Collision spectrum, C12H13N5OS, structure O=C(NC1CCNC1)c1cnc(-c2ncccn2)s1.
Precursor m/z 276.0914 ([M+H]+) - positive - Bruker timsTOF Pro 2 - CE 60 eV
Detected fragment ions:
LARGE, over 30% | 162.012 [C7H4N3S+]
MEDIUM, 5 to 30% | 79.030 [C4H3N2+],135.002 [C6H3N2S+]
SMALL, up to 5% | 118.040,164.028 [C7H6N3S+]
Collision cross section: 168.5
